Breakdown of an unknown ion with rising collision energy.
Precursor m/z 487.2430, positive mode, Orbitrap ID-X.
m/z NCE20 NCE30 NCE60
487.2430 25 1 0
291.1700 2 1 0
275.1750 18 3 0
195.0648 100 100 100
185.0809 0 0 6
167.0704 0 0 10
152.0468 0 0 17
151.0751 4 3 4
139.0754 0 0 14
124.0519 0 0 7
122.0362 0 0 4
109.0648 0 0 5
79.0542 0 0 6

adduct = [M+H]+
fragments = 275.1750 C16H23N2O2+, 195.0648 C10H11O4+, 152.0468 C8H8O3+, 139.0754 C8H11O2+
formula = C26H34N2O7
name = N-[(3,5-DIMETHOXYPHENYL)METHYL]-4-METHYL-1-(3,4,5-TRIMETHOXYBENZOYL)PIPERIDINE-4-CARBOXAMIDE
smiles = COc1cc(CNC(=O)C2(C)CCN(C(=O)c3cc(OC)c(OC)c(OC)c3)CC2)cc(OC)c1
